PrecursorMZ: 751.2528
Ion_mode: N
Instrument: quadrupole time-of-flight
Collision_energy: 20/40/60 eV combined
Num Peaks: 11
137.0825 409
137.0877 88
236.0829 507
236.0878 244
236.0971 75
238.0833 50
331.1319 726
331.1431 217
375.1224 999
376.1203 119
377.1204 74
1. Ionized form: [2M-H]-
2. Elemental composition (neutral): C18H21ClN4O3
3. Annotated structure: Cc1nnc2n1CC(C(=O)O)N(C(=O)CC(C)Cc1ccc(Cl)cc1)C2
